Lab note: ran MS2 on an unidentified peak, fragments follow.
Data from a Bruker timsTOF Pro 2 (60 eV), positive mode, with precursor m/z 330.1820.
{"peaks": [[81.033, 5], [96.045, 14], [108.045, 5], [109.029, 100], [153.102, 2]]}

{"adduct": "[M+H]+", "formula": "C18H23N3O3", "smiles": "Cc1ccoc1C(=O)N1CCC(Oc2ccnc(CN(C)C)c2)C1"}
